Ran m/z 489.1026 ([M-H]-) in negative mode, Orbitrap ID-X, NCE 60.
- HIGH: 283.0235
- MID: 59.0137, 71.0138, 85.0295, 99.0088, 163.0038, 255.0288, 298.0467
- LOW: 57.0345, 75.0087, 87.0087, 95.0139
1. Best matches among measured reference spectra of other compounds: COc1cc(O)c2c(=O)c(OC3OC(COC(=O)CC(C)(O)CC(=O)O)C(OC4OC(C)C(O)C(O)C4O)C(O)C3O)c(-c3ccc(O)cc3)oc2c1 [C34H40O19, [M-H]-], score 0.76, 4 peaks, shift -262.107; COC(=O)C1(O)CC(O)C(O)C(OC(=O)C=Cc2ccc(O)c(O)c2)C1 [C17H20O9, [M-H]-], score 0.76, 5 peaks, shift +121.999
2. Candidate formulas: C13H28FO16P (0.0 ppm), C21H24F2O9S (-2.1 ppm), C23H22O12 (-2.5 ppm), C29H19N2O4P (+3.3 ppm), C12H27Cl2F2N6O6P (+4.9 ppm); 250 CHNOPSFCl formulas within 5 ppm
3. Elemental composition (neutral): C23H22O12
4. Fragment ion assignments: 298.0467 C16H10O6-, 99.0088 C4H3O3-, 85.0295 C4H5O2-, 71.0138 C3H3O2-, 59.0137 C2H3O2-
5. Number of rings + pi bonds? 13
6. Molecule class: Phenylpropanoids and polyketides > Flavonoids > Flavonoid glycosides
7. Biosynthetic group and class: Shikimates and Phenylpropanoids; Flavonoids; Flavones
8. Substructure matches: carboxylic acid; phenol; alcohol; methoxy; glycoside; benzene ring
9. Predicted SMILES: COc1ccc(-c2cc(=O)c3c(O)c(OC)c(OC4OC(C(=O)O)C(O)C(O)C4O)cc3o2)cc1
10. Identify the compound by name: Comanthoside B
11. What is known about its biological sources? Comanthosphace japonica
